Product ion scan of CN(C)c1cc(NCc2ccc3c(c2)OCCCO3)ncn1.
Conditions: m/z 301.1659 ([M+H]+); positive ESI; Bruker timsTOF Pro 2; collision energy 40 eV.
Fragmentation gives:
(79.0550,6)[C6H7+] (107.0499,9)[C7H7O+] (117.0704,12)[C9H9+] (123.0446,13)[C7H7O2+] (135.0445,85)[C8H7O2+] (135.0808,7)[C9H11O+] (151.0983,16)[C7H11N4+] (163.0757,100)[C10H11O2+].
